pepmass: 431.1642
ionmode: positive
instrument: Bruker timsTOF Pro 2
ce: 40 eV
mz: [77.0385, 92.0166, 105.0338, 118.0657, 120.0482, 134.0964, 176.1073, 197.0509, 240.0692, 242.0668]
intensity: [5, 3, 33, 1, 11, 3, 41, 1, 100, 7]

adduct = [M+H]+
neutral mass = 430.1562
candidate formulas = C15H26N8O3S2 (0.0 ppm), C22H32ClFOS2 (+0.5 ppm), C22H26N2O5S (+1.6 ppm), C15H26F3N4O5P (-5.5 ppm); 200 CHNOPSFCl formulas within 10 ppm
formula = C22H26N2O5S
fragments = 240.0692 C11H14NO3S+, 176.1073 C11H14NO+, 120.0482 C4H10NOS+, 105.0338 C7H5O+, 77.0385 C6H5+
diagnostic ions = 105.0338 = benzoyl; 77.0385 = phenyl
smiles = CCN(CC)S(=O)(=O)c1ccc(C(=O)OCC(=O)N2CCCc3ccccc32)cc1
